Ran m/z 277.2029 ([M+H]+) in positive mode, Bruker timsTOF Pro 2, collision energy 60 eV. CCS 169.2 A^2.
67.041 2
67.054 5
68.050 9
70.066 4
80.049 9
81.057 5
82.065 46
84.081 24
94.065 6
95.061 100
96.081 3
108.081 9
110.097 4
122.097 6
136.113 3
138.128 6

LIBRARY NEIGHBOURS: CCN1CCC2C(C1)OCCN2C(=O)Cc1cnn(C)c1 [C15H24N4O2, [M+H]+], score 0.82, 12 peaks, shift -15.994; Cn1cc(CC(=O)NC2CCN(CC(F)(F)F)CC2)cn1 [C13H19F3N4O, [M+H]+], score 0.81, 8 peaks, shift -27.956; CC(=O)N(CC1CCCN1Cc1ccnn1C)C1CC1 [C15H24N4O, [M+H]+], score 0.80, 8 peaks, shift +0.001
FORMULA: C15H24N4O
FRAGMENTS: 108.081 C7H10N+; 95.061 C5H7N2+; 84.081 C5H10N+; 82.065 C5H8N+; 68.050 C4H6N+
DIAGNOSTIC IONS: 84.081 = tetrahydropyridinium (piperidine type)
RDBE: 6
GROUPS: amide, tertiary amine, piperidine, pyrazole
SMILES: C=C(C)CN1CCC(NC(=O)Cc2cnn(C)c2)CC1
